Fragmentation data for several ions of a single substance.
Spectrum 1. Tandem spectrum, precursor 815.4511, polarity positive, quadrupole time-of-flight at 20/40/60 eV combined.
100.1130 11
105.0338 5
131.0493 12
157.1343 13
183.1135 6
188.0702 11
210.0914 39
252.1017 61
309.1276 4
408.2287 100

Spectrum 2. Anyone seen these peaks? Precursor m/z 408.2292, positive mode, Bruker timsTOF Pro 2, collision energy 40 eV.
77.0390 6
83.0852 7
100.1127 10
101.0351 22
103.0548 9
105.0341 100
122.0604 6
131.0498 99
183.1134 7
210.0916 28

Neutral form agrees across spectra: 407.2219 from 815.4511 as [2M+H]+, 407.2219 from 408.2292 as [M+H]+.
formula	C24H29N3O3
fragments	from the [M+H]+ precursor, 210.0916 C14H12NO+; 131.0498 C9H7O+; 105.0341 C7H5O+; 101.0351 C3H5N2O2+; 100.1127 C6H14N+
smiles	O=C(CC(NC(=O)c1ccccc1)c1ccccc1)NCC(=O)NC1CCCCC1
name	N-[(cyclohexylcarbamoyl)methyl]-3-phenyl-3-(phenylformamido)propanamide
